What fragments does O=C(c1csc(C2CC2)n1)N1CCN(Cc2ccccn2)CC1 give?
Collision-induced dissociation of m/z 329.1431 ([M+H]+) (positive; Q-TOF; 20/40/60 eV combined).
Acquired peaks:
329.1443 = 100 <C17H21N4OS+>; 311.1330 = 9 <C17H19N4S+>; 286.1013 = 8 <C15H16N3OS+>; 221.0749 = 10 <C11H13N2OS+>; 197.0562 = 3; 195.0595 = 40 <C9H11N2OS+>; 154.0150 = 4; 152.0171 = 75 <C7H6NOS+>; 151.0331 = 22 <C7H7N2S+>; 135.0923 = 10 <C8H11N2+>; 124.0223 = 14 <C6H6NS+>; 123.0015 = 3 <C5H3N2S+>; 97.0112 = 12; 92.0498 = 8 <C6H6N+>; 80.0495 = 5 <C5H6N+>
